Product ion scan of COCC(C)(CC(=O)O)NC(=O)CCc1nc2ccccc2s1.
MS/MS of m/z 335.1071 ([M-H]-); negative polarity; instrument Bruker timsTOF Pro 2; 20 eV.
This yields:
big peaks: 146.082 [C6H12NO3-],205.044 [C10H9N2OS-],335.107 [C16H19N2O4S-]
small peaks: 124.023,259.091 [C14H15N2OS-]
CCS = 186.6
